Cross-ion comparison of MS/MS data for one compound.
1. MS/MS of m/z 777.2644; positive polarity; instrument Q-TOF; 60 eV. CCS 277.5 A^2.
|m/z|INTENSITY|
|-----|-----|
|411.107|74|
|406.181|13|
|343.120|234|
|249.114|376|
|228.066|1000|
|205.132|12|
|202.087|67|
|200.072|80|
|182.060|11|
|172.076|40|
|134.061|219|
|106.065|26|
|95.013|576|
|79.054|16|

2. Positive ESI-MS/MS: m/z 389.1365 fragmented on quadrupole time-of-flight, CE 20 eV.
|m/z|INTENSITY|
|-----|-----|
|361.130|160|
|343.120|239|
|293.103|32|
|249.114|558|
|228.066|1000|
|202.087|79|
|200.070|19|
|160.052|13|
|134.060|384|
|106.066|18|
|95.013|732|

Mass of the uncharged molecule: 388.1286 from 777.2644 as [2M+H]+; 388.1292 from 389.1365 as [M+H]+.
Formula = C20H16N6O3
Fragments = from the [2M+H]+ precursor, 228.066 C13H10NO3+, 202.087 C12H12NO2+, 172.076 C11H10NO+, 134.061 C8H8NO+, 95.013 C5H3O2+
Smiles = Cc1ccc(C(=O)Nc2cccc(-n3cnnn3)c2)cc1NC(=O)c1ccco1
